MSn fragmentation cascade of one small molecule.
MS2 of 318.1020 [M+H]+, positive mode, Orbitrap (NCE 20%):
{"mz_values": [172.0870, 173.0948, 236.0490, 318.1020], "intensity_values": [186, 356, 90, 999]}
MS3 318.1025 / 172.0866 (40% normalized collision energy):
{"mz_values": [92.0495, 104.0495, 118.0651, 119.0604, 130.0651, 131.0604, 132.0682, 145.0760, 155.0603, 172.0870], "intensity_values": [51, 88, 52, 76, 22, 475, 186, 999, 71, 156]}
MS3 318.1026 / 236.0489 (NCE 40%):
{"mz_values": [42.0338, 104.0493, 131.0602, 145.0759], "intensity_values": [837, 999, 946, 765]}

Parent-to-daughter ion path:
C14H16N5O2S+, minus C4H6N2O2S gives C10H10N3+
C14H16N5O2S+, minus C4H6N2 gives C10H10N3O2S+
FORMULA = C14H15N5O2S
SMILES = Cc1cc(NS(=O)(=O)c2cnn(C)c2)n(-c2ccccc2)n1
